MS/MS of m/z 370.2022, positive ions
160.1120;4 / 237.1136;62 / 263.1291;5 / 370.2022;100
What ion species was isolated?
[M+H]+
Neutral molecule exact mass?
369.1953
Possible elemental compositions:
C23H23N5 (-1.1 ppm), C12H25F6N5O (-3.8 ppm), C20H24FN5O (-4.2 ppm); 21 CHNOPSFCl formulas within 5 ppm
Assigned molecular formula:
C23H23N5
Compound:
1-(2-METHYLPHENYL)-4-{2-PHENYLPYRAZOLO[1,5-A]PYRAZIN-4-YL}PIPERAZINE
Tentative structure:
Cc1ccccc1N1CCN(c2nccn3nc(-c4ccccc4)cc23)CC1
Instrument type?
Orbitrap ID-X
CE:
NCE 20
